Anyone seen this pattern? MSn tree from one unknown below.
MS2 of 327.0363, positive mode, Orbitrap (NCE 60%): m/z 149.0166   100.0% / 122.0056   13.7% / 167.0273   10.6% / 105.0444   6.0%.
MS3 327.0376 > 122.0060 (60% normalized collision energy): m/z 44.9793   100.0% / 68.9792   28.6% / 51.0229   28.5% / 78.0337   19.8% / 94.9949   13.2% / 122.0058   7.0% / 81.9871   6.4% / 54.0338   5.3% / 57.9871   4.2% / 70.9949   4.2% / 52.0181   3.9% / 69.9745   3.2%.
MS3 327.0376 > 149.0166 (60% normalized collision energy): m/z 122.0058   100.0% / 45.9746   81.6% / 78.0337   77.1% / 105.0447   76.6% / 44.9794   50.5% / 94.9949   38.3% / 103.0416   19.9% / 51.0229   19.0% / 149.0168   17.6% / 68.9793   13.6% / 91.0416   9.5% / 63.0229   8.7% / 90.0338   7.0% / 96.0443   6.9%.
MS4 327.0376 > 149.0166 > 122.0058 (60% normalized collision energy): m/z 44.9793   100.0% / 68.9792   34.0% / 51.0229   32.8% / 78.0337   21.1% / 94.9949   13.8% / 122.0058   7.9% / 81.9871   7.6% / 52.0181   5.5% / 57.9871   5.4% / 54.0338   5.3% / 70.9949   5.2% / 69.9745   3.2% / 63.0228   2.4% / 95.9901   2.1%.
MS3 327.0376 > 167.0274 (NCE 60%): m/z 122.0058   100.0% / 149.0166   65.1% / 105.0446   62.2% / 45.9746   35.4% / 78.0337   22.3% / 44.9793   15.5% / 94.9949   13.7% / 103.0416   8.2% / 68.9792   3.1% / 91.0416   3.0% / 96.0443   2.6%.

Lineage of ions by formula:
C15H11N4OS2+ -(C8H6N2OS)-> C7H5N2S+ -(CHN)-> C6H4NS+
Precursor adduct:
[M+H]+
Write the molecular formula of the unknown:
C15H10N4OS2
Compound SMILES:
O=c1nc(SCc2cccc3nsnc23)[nH]c2ccccc12
